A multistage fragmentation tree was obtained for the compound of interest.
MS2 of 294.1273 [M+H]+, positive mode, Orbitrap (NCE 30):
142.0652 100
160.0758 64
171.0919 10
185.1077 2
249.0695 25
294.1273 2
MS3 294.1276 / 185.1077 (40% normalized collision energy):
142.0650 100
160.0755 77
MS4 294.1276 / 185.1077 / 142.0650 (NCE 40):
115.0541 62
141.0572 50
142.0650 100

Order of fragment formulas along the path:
C14H20N3O2S+, minus C2H7NO2S gives C12H13N2+, minus C2H5N gives C10H8N+
formula	C14H19N3O2S
smiles	CN(C)S(=O)(=O)CCNCc1cccc2cccnc12
